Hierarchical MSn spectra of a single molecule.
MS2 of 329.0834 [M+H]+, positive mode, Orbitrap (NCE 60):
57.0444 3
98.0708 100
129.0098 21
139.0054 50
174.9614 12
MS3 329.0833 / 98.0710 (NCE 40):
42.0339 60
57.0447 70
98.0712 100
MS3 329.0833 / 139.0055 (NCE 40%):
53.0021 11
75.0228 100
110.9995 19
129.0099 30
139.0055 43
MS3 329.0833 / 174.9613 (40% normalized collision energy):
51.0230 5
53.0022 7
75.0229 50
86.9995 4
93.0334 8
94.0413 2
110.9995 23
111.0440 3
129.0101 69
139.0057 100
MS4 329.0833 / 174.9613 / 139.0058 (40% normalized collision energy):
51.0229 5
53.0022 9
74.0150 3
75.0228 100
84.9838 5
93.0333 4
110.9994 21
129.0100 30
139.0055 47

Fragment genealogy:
C13H18ClN4O2S+, minus C9H10ClNO2S gives C4H8N3+
C13H18ClN4O2S+, minus C7H14N4 gives C6H4ClO2S+
Which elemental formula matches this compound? C13H17ClN4O2S. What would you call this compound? 4-Chloro-N-[2-(3,5-dimethyl-[1,2,4]triazol-1-yl)-propyl]-benzenesulfonamide. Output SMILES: Cc1nc(C)n(C(C)CNS(=O)(=O)c2ccc(Cl)cc2)n1.
